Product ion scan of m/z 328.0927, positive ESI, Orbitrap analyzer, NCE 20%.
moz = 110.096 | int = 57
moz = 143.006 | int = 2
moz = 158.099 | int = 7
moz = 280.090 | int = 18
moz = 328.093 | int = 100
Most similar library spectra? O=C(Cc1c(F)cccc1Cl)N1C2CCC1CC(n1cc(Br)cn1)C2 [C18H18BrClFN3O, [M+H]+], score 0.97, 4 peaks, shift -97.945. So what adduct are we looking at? [M+H]+. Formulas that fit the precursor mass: C8H14F5N3O5 (+0.2 ppm), C6H17ClF3N7OS (-0.5 ppm), C16H19ClFNOS (-1.7 ppm), C19H18ClNS (+1.8 ppm), C11H22ClN3O2S2 (+3.8 ppm); 34 CHNOPSFCl formulas within 5 ppm. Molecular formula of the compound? C16H19ClFNOS. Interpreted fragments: 280.090 C15H16ClFNO+; 158.099 C8H16NS+; 110.096 C7H12N+. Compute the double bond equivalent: 7. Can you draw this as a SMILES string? CSC1CC2CCC(C1)N2C(=O)Cc1c(F)cccc1Cl.
